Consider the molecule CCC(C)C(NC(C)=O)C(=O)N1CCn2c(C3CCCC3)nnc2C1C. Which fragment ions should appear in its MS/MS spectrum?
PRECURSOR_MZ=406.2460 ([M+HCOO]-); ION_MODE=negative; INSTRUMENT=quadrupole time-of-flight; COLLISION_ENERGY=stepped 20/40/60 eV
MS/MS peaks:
197.130 = 100 "C10H17N2O2-"
205.146 = 78 "C11H17N4-"
155.119 = 68 "C8H15N2O-"
360.241 = 50 "C19H30N5O2-"
162.103 = 17 "C9H12N3-"
154.086 = 5 "C8H12NO2-"
163.111 = 3
Collision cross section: 201.5
